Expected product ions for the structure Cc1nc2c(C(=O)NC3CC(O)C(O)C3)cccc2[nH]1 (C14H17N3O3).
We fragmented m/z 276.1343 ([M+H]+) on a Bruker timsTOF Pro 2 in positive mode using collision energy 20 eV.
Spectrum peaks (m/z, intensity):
strong (>30%): 159.0562 276.1347
medium (5-30%): 158.0722 177.0668 258.1244
Ion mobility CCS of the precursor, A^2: 171.5
